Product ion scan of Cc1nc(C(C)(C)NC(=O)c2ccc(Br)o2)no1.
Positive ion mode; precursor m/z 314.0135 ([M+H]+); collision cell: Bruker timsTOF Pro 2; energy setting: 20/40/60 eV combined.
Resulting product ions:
83.0610 80 C4H7N2+
116.9343 161 C3H2Br+
125.0710 236 C6H9N2O+
172.9237 999 C5H2BrO2+
189.9504 448 C5H5BrNO2+
229.9815 195 C8H9BrNO2+
314.0132 31 C11H13BrN3O3+
CCS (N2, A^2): 161.2
